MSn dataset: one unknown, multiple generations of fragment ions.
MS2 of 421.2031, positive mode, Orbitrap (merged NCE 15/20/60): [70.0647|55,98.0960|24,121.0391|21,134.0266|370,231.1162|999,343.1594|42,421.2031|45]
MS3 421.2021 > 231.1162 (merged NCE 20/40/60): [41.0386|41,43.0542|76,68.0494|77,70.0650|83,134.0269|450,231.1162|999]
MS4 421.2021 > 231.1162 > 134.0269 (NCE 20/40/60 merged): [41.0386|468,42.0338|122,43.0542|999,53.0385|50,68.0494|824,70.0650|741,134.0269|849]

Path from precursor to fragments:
C19H29N6O3S+ -(C9H10N4O)-> C10H19N2O2S+ -(C6H11N)-> C4H8NO2S+
What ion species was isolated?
[M+H]+
Which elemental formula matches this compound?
C19H28N6O3S
SMILES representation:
Cc1cc(C)n(-c2cc(OCC3CCN(S(=O)(=O)N4CCCC4)CC3)ncn2)n1
